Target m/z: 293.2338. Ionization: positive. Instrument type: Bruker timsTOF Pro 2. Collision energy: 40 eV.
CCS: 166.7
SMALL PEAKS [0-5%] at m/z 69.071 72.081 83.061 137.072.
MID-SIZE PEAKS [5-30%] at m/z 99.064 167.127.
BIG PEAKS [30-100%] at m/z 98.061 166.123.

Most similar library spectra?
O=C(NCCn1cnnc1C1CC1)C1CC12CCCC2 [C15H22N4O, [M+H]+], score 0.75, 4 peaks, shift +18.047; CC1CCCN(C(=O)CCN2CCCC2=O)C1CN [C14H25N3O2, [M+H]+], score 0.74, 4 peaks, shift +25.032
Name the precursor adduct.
[M+H]+
What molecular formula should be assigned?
C16H28N4O
Product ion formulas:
166.123 C10H16NO+; 98.061 C5H8NO+; 83.061 C4H7N2+
What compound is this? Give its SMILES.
Cc1cnn(CCC(=O)N(CCN(C)C)C2CCCC2)c1
Compound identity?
N-cyclopentyl-N-[2-(dimethylamino)ethyl]-3-(4-methyl-1H-pyrazol-1-yl)propanamide
